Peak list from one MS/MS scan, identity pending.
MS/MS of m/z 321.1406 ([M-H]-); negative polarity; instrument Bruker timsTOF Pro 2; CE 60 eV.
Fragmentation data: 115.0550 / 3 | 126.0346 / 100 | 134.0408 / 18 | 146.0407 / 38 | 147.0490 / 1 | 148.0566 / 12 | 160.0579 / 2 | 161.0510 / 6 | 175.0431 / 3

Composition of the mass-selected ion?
C20H18FN2O-
Peak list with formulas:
146.0407 C9H5FN-, 134.0408 C8H5FN-, 126.0346 C9H4N-
Lost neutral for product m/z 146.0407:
C11H13NO
Proposed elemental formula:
C20H19FN2O
What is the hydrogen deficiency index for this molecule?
12
Compound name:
2-(5-fluoro-1H-indol-3-yl)-N-[(1-phenylcyclopropyl)methyl]acetamide
Best-matching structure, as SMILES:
O=C(Cc1c[nH]c2ccc(F)cc12)NCC1(c2ccccc2)CC1
